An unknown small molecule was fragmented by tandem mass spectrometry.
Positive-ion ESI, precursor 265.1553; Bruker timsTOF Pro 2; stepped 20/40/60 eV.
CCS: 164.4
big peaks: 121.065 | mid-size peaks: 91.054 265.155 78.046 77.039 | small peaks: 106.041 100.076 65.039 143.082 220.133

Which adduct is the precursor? [M+H]+. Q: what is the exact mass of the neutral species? 264.1474. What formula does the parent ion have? C14H21N2O3+. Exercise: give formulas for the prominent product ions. 121.065 C8H9O+; 106.041 C7H6O+; 91.054 C7H7+; 78.046 C6H6+; 77.039 C6H5+. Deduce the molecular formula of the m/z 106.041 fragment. C7H6O+. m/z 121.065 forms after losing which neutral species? C6H12N2O2. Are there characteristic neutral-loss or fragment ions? 100.076 = methylene-morpholinium, 91.054 = benzyl/tropylium, 77.039 = phenyl. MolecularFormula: C14H20N2O3. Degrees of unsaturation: 6. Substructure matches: amide, methoxy, tertiary amine, benzene ring, morpholine. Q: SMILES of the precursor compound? COc1cccc(CN2CC(C)OC(C(N)=O)C2)c1. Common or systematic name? (6R)-4-[(3-methoxyphenyl)methyl]-6-methylmorpholine-2-carboxamide.
